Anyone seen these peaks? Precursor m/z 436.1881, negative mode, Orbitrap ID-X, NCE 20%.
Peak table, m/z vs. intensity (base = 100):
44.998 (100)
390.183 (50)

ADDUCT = [M+HCOO]-
CANDIDATE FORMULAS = C17H30ClF4NO2 (-0.6 ppm), C23H25N3O3 (+0.8 ppm), C18H34ClN3S2 (+4.2 ppm), C15H29F4N3O2S (-4.5 ppm); 38 CHNOPSFCl formulas within 5 ppm
FORMULA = C23H25N3O3
NEUTRAL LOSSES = CH2O2 (formic acid from the adduct) to 390.183
SMILES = O=C(Nc1ccc(CC(=O)OCC)cc1)N1CCc2cn(C)c3cccc(c23)C1
NAME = ETHYL 2-(4-{[(1-METHYL-1,3,4,6-TETRAHYDRO-5H-AZEPINO[5,4,3-CD]INDOL-5-YL)CARBONYL]AMINO}PHENYL)ACETATE
